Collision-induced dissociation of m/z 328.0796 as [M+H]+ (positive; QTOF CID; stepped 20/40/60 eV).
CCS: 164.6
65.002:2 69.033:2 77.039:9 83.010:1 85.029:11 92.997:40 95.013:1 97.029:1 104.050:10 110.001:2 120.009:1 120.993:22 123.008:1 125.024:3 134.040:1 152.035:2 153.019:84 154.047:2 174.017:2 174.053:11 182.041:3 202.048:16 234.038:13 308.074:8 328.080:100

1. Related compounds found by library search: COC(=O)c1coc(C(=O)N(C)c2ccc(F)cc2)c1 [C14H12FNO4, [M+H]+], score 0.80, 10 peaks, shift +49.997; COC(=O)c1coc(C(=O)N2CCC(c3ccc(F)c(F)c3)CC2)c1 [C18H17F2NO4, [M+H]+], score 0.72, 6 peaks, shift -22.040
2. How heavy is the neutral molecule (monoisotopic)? 327.0718
3. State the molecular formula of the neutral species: C15H12F3NO4
4. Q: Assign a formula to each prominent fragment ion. 234.038 C9H7F3NO3+; 202.048 C9H7F3NO+; 153.019 C7H5O4+; 92.997 C5HO2+; 85.029 C4H5O2+
5. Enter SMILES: COC(=O)c1coc(C(=O)N(CC(F)(F)F)c2ccccc2)c1
6. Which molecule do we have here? methyl 5-[phenyl(2,2,2-trifluoroethyl)carbamoyl]furan-3-carboxylate
